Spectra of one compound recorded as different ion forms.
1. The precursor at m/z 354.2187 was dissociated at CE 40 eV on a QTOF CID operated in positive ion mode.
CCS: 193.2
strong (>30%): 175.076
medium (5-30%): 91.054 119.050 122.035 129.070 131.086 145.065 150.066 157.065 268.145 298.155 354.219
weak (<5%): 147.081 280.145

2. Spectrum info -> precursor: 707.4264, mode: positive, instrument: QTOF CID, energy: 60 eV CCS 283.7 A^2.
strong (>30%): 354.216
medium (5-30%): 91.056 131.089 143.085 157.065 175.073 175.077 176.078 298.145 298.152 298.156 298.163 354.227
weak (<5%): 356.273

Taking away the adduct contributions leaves 353.2114 from 354.2187 as [M+H]+, 353.2096 from 707.4264 as [2M+H]+.
Q: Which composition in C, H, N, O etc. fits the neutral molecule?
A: C21H27N3O2
Q: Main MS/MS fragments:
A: from the [2M+H]+ precursor, 354.216 C21H28N3O2+; 298.156 C17H20N3O2+; 157.065 C11H9O+; 143.085 C11H11+; 91.056 C7H7+
Q: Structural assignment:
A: CC(C)Cn1ncc(NC(=O)c2cccc(C3CCOC3)c2)c1C1CC1
